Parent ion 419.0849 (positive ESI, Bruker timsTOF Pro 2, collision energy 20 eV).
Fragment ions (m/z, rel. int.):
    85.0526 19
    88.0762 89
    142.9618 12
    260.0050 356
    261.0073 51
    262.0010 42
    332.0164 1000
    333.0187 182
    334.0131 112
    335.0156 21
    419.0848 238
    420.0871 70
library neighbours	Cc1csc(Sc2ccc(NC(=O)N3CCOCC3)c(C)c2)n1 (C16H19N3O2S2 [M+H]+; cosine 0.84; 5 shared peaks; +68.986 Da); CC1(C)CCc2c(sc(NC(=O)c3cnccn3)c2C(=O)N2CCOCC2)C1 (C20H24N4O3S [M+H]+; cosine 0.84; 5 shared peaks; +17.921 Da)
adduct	[M+H]+
neutral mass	418.0769
formula	C18H18N4O4S2
fragments	332.0164 C14H10N3O3S2+, 260.0050 C9H10NO4S2+, 88.0762 C4H10NO+
rdbe	12
smiles	N1(S(=O)(=O)c2ccsc2C(=O)Nc2cccc(-c3ccn[nH]3)c2)CCOCC1
name	3-(morpholine-4-sulfonyl)-N-[3-(1H-pyrazol-5-yl)phenyl]thiophene-2-carboxamide
